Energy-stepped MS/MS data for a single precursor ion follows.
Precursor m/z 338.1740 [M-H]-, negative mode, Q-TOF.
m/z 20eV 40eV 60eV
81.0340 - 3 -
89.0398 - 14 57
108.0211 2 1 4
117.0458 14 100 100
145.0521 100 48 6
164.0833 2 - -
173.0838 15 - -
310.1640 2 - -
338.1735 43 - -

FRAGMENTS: 173.0838 C9H9N4-; 145.0521 C7H5N4-
FORMULA: C17H21N7O
SMILES: CC(C(=O)Nc1cnn(C(C)(C)C)c1)n1nnc(-c2ccccc2)n1
